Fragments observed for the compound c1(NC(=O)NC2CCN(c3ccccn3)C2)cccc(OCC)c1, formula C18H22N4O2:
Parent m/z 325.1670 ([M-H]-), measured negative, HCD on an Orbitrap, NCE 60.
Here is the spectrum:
ProductMz    Abund        assignment
107.037      1000
108.045      126          C6H6NO-
136.076      193          C8H10NO-
